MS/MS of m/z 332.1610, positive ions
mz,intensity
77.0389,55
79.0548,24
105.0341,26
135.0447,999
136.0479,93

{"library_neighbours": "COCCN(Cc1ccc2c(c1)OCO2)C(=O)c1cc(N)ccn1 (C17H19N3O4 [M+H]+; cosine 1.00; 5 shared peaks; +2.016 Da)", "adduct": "[M+H]+", "formula": "C17H21N3O4", "fragments": "135.0447 C8H7O2+, 77.0389 C6H5+", "rdbe": "9", "name": "N-[(1,3-dioxaindan-5-yl)methyl]-4-(3-propyl-1,2,4-oxadiazol-5-yl)butanamide", "smiles": "CCCc1noc(CCCC(=O)NCc2ccc3c(c2)OCO3)n1", "instrument": "Bruker timsTOF Pro 2", "collision_energy": "40 eV", "ccs": "183.7"}
